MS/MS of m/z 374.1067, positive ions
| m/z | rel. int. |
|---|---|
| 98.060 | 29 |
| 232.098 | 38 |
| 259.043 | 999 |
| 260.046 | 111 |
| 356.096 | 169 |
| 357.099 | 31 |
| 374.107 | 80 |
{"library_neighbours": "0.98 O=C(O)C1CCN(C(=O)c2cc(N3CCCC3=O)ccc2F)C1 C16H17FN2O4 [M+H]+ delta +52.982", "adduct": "[M+H]+", "candidate_formulas": "C12H16F5N5OS (-0.4 ppm), C18H17FN3O3P (+0.7 ppm), C19H19NO5S (+2.8 ppm), C12H19F4N5S2 (-6.4 ppm), C9H21Cl2N9OS (+7.3 ppm); 118 CHNOPSFCl formulas within 10 ppm", "formula": "C19H19NO5S", "precursor_ion": "C19H20NO5S+", "neutral_losses": "H2O (water) to 356.096", "groups": "carboxylic acid, amide, sulfone, benzene ring", "smiles": "O=S(=O)(Cc1cccc(C(=O)NC2CC(C(=O)O)C2)c1)c1ccccc1", "instrument": "Bruker timsTOF Pro 2", "collision_energy": "20 eV"}
